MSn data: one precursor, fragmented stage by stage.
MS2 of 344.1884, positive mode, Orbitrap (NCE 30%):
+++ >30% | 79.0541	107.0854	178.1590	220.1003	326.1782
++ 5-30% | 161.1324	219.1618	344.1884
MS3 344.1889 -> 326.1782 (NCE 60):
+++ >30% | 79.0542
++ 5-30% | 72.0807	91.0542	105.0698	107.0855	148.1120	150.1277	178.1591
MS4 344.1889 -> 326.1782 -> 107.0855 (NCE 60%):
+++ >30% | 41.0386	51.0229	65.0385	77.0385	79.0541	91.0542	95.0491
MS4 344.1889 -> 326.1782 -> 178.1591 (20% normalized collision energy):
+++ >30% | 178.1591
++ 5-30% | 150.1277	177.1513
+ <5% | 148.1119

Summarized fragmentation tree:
C17H30NO4S+ -(H2O)-> C17H28NO3S+ -(C9H17NO3S)-> C8H11+
C17H30NO4S+ -(H2O)-> C17H28NO3S+ -(C5H8O3S)-> C12H20N+
Q: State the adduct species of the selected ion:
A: [M+H]+
Q: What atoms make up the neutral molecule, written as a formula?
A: C17H29NO4S
Q: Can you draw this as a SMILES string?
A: C1C2CCC(C2)C12CN(C(=O)CS(=O)(=O)C(C)C)CC(C)(C)O2
